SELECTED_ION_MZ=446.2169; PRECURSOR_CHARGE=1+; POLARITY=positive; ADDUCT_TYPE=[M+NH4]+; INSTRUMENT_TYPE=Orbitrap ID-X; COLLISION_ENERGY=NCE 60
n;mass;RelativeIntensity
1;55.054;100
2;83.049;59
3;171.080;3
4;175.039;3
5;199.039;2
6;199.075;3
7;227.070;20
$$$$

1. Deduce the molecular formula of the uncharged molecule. C24H28O7
2. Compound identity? Praeruptorin E
3. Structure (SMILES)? C(C)=C(C)C(=O)OC1C(OC(=O)CC(C)C)c2c(ccc3ccc(=O)oc23)OC1(C)C
4. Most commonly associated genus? Rhinacanthus
